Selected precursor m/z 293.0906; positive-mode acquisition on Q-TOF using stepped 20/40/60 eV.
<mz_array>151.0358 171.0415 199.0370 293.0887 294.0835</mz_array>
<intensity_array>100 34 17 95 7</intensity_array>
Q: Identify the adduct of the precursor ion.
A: [M+H-NH3]+
Q: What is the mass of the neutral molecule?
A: 309.1089
Q: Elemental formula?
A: C15H14F3N3O
Q: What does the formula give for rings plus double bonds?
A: 9
Q: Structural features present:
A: primary amine; benzene ring; trifluoromethyl
Q: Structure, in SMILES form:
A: NC1(c2noc(C=Cc3cccc(C(F)(F)F)c3)n2)CCC1
